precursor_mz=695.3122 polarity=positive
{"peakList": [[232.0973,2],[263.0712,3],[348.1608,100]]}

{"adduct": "[2M+H]+", "neutral_mass": "347.1521", "formula": "C22H21NO3", "groups": "amide; benzene ring; piperidine", "smiles": "Cc1c(-c2ccccc2)oc2c(C(=O)N3CCCCC3)cccc2c1=O", "instrument": "Bruker timsTOF Pro 2", "collision_energy": "stepped 20/40/60 eV", "ccs": "249.5"}
